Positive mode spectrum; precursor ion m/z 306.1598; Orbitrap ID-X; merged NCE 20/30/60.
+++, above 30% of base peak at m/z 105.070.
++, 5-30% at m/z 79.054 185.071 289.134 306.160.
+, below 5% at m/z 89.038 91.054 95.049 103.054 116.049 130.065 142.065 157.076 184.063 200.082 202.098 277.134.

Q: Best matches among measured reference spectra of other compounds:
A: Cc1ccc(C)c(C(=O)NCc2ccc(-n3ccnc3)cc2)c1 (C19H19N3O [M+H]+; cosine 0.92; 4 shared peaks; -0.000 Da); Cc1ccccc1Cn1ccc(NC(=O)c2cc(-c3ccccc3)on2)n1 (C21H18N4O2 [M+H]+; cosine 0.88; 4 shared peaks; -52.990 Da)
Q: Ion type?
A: [M+H]+
Q: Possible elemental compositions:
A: C11H20F5N3O (-0.4 ppm), C19H19N3O (-0.9 ppm), C11H23N5O3S (+1.2 ppm), C11H21ClFN7 (-1.9 ppm), C14H19F4N3 (+3.3 ppm); 10 CHNOPSFCl formulas within 5 ppm
Q: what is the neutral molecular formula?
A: C19H19N3O
Q: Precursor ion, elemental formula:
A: C19H20N3O+
Q: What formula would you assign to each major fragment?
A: 289.134 C19H17N2O+, 185.071 C11H9N2O+, 105.070 C8H9+, 103.054 C8H7+, 79.054 C6H7+
Q: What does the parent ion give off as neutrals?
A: H3N (ammonia) to 289.134
Q: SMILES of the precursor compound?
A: Cc1ccc(CNCc2cccc(Oc3ncccn3)c2)cc1
